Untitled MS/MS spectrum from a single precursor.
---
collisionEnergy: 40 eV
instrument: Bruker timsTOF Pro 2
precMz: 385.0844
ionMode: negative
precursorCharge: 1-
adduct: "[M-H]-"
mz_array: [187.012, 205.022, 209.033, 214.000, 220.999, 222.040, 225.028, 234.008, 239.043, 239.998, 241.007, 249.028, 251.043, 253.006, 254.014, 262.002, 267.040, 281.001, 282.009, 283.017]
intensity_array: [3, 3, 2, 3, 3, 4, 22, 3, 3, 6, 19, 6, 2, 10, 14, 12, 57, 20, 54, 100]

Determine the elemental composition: C17H17F3N2O3S. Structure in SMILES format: Cc1ccc(-c2cc(C(F)(F)F)c(C#N)c(SCC(C)(CO)CO)n2)o1.
